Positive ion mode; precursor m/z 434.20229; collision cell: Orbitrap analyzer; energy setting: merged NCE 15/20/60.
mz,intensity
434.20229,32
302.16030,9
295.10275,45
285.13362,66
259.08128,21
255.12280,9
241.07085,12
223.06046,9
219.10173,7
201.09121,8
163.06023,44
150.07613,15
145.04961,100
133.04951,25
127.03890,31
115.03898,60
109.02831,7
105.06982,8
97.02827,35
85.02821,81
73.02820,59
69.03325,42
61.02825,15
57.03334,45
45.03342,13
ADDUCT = [M+NH4]+
FORMULA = C19H28O10
GROUPS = alcohol, glycoside, benzene ring
SMILES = OCC1OC(OCCc2ccccc2)C(OC2OCC(O)C(O)C2O)C(O)C1O
